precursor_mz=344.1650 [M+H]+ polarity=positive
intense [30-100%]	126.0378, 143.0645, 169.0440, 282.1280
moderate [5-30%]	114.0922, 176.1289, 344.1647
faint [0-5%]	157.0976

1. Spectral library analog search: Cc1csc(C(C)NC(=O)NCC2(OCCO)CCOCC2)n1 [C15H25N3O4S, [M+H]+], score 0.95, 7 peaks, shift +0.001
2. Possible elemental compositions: C15H25N3O4S (+3.3 ppm), C20H25NO2S (-8.4 ppm), C14H24F3NO5 (-8.5 ppm); 50 CHNOPSFCl formulas within 10 ppm
3. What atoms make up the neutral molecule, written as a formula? C15H25N3O4S
4. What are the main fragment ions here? 282.1280 C13H20N3O2S+, 176.1289 C8H18NO3+, 169.0440 C7H9N2OS+, 143.0645 C6H11N2S+, 126.0378 C6H8NS+
5. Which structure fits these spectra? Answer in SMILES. Cc1cnc(C(C)NC(=O)NCC2(OCCO)CCOCC2)s1
6. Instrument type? Bruker timsTOF Pro 2
7. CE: 20 eV
8. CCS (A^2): 182.0
